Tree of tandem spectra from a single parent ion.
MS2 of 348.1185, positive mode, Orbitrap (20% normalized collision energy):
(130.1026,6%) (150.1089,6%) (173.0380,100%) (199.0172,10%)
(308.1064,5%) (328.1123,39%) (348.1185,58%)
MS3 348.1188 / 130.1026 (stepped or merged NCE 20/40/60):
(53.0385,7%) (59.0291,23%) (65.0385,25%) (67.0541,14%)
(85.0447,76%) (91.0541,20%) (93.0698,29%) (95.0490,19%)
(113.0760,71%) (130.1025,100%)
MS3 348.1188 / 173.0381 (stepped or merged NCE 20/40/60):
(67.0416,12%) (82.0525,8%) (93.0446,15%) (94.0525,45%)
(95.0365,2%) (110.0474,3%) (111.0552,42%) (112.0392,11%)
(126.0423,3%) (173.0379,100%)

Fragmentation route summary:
C14H20F2N3O3S+, minus C7H7FN2O3S gives C7H13FN+
C14H20F2N3O3S+, minus C8H11F2NO gives C6H9N2O2S+
Ionized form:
[M+H]+
Which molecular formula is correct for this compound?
C14H19F2N3O3S
Structure, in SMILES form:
CS(=O)(=O)c1ccnc(NC(=O)NCCC2CCC(F)(F)C2)c1
